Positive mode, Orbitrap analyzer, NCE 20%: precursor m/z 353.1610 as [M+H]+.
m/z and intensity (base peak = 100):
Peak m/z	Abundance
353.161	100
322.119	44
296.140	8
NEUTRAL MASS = 352.1535
PRECURSOR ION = C19H21N4O3+
FRAGMENTS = 322.119 C18H16N3O3+, 296.140 C17H18N3O2+
NEUTRAL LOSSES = CH5N (methylamine) to 322.119
FORMULA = C19H20N4O3
RDBE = 12
CLASS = Organoheterocyclic compounds / Benzodiazepines
GROUPS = aniline nitrogen, urea, benzene ring
SMILES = CNC(=O)N1N=C(c2ccc(N)cc2)c2cc3c(cc2CC1C)OCO3
